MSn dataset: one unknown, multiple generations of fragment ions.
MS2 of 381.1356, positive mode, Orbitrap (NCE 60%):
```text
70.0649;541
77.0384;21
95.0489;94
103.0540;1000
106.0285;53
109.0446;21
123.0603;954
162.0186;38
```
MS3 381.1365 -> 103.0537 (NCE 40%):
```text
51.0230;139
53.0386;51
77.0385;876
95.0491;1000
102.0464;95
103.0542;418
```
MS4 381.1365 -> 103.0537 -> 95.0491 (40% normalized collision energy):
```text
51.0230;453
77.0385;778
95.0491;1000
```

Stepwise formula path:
C20H18FN4O3+ -(C12H11FN4O3)-> C8H7+
adduct: [M+H]+
formula: C20H17FN4O3
smiles: O=C1c2cc3nnn(CCc4cccc(F)c4)c(=O)c3cc2OCN1C1CC1
name: Tulrampator
